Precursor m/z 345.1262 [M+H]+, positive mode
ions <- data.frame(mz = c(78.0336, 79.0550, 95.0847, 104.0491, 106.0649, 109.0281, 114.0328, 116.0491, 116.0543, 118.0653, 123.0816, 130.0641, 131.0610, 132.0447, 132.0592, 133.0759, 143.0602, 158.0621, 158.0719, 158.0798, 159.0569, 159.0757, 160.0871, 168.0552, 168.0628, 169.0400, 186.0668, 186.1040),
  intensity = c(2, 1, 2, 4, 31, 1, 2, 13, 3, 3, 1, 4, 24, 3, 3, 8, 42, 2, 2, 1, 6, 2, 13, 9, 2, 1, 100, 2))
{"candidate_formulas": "C21H16F4 (+0.3 ppm), C18H20N2O3S (-1.6 ppm), C11H17FN8O2S (+2.9 ppm), C12H26Cl2N4OS (-4.4 ppm), C14H16N8OS (+6.2 ppm); 81 CHNOPSFCl formulas within 10 ppm", "formula": "C18H20N2O3S", "fragments": "160.0871 C11H12O+, 116.0491 C8H6N+, 106.0649 C7H8N+", "smiles": "Cc1ccc(NC(=O)C2CSCN2C(=O)c2occc2C)c(C)c1", "instrument": "Bruker timsTOF Pro 2", "collision_energy": "40 eV", "ccs": "193.7"}
